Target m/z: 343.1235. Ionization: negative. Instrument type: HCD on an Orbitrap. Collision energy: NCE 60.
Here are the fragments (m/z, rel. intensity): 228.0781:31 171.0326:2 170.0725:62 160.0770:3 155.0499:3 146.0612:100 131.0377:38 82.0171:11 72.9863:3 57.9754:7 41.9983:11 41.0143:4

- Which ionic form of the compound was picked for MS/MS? [M-H]-
- Formula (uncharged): C17H20N4O2S
- Deduced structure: Cn1ccc2c(OCC(=O)Nc3nnc(CC(C)C)s3)cccc21
